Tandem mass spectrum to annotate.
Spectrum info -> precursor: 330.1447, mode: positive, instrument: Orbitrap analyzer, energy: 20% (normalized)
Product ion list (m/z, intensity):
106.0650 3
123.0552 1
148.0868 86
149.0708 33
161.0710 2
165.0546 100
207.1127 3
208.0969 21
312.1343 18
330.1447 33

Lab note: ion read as [M+H]+, so M = 330.1447 - 1.0073 = 329.1374 Da.
Neutral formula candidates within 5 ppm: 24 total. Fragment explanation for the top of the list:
C15H21F2N3OS +0.3 ppm, 99%
C17H19N3O4 -0.4 ppm, 100%
C11H20N7O3P +2.7 ppm, 93%
C14H20FN3O5 -3.9 ppm, 93%
Discriminating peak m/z 207.1127: C17H19N3O4 explains as C11H15N2O2+; C15H21F2N3OS has no candidate.
Top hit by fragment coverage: C17H19N3O4 [-0.4 ppm, RDBE 10]
Subformula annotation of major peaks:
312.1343 C17H18N3O3+, loss of water (H2O)
208.0969 C11H14NO3+, loss of C6H6N2O
165.0546 C9H9O3+, loss of C8H11N3O
149.0708 C8H9N2O+, loss of C9H11NO3
148.0868 C8H10N3+, loss of C9H10O4
Candidate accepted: COc1cc(OC)cc(C(=O)NCCNC(=O)c2ccccn2)c1, C17H19N3O4.
